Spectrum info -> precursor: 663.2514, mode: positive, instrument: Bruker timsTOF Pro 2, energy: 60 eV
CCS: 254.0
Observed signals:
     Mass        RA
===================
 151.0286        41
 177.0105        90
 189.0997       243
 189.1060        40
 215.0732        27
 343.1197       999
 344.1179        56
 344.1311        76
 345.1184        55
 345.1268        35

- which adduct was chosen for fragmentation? [2M+Na]+
- Formula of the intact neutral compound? C15H20N4O2S
- Structure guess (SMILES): COc1nc(C)cc(C)c1CNC(=O)NC(C)c1nccs1
